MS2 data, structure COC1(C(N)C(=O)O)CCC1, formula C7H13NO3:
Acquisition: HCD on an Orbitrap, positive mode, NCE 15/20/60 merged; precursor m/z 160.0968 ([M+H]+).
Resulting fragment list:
strong (>30%): 55.0540 [C4H7+] 82.0648 [C5H8N+] 128.0703 [C6H10NO2+]
medium (5-30%): 54.0336 [C3H4N+] 67.0413 [C4H5N+] 67.0539 [C5H7+] 160.0967 [C7H14NO3+]
